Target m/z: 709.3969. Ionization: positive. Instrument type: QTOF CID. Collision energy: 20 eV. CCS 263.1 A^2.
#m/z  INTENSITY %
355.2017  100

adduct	[2M+H]+
neutral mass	354.1943
formula	C21H26N2O3
fragments	355.2017 C21H27N2O3+
